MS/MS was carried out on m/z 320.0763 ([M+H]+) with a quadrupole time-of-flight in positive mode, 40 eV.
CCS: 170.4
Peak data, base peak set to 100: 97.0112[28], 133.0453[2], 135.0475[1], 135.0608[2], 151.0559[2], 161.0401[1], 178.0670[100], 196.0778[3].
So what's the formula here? C16H14FNO3S. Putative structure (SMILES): O=C(O)c1ccc(F)c2c1CN(C(=O)Cc1ccsc1)CC2.
